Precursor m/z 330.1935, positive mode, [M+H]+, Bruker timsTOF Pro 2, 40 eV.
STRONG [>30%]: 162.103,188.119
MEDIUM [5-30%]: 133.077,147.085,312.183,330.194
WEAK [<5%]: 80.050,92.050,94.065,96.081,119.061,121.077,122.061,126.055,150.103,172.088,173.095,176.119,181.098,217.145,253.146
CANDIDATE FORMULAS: C14H24FN5O3 (-0.3 ppm), C15H28N3O3P (-1.8 ppm), C17H23N5O2 (+3.2 ppm), C9H28ClN9S (-4.5 ppm); 25 CHNOPSFCl formulas within 10 ppm
FORMULA: C17H23N5O2
FRAGMENTS: 312.183 C17H22N5O+; 188.119 C11H14N3+; 162.103 C9H12N3+; 133.077 C8H9N2+; 121.077 C7H9N2+
SMILES: CNC(=O)C1CC(=O)N(C2CN(c3cc(C)nc(C4CC4)n3)C2)C1
